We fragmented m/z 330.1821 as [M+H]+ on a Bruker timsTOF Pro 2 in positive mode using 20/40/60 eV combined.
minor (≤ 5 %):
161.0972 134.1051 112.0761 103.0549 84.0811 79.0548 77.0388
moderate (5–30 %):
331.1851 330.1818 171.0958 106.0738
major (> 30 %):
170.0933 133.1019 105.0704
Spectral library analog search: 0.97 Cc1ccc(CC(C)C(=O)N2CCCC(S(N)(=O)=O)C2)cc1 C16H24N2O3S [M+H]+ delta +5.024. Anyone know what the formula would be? C18H23N3O3. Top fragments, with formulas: 170.0933 C7H12N3O2+; 133.1019 C10H13+; 105.0704 C8H9+. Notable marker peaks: 77.0388 = phenyl. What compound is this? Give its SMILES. Cc1ccccc1CC(C)C(=O)N1CCC(c2n[nH]c(=O)o2)CC1. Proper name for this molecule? 5-{1-[2-methyl-3-(2-methylphenyl)propanoyl]piperidin-4-yl}-2,3-dihydro-1,3,4-oxadiazol-2-one.
